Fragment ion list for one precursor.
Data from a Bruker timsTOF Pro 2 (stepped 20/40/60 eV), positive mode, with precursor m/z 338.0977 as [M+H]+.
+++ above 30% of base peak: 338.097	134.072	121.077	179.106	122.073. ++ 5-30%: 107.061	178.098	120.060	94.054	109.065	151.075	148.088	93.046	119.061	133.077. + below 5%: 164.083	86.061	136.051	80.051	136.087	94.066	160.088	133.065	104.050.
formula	C15H16FN3O3S
smiles	O=S(=O)(Nc1cccnc1N1CCOCC1)c1cccc(F)c1
